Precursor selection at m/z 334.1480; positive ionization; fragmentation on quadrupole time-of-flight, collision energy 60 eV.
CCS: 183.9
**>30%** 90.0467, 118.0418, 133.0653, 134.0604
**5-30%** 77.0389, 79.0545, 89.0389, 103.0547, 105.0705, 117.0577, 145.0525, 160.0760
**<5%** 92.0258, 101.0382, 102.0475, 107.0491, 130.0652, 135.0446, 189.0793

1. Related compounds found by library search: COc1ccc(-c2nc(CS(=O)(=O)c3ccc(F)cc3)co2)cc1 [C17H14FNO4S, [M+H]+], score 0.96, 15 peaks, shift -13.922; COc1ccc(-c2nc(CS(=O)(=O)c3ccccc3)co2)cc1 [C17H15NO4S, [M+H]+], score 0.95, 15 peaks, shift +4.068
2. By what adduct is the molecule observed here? [M+H]+
3. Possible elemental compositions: C18H23NO3S (+2.6 ppm), C16H20FN5S (-4.9 ppm), C11H17F6N5 (+5.7 ppm), C13H27ClF2NO2P (-8.6 ppm); 46 CHNOPSFCl formulas within 10 ppm
4. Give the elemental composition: C18H23NO3S
5. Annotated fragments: 160.0760 C10H10NO+; 134.0604 C8H8NO+; 117.0577 C8H7N+; 90.0467 C7H6+; 77.0389 C6H5+
6. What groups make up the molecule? methoxy; benzene ring
7. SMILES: c1cc(OC)ccc1-c1nc(CS(=O)CC2CCCCC2)co1
